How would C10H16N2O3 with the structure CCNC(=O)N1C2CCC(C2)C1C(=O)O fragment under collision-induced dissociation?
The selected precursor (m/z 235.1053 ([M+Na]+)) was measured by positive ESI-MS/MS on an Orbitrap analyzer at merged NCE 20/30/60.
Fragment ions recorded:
110.0478 : 8 (C5H6N2O+)
118.0629 : 21 (C6H9NNa+)
128.0579 : 3 (C5H8N2O2+)
138.0433 : 19
138.0541 : 3
164.0684 : 73 (C7H11NNaO2+)
190.0476 : 15 (C8H9NNaO3+)
207.1010 : 6
235.1052 : 100 (C10H16N2NaO3+)
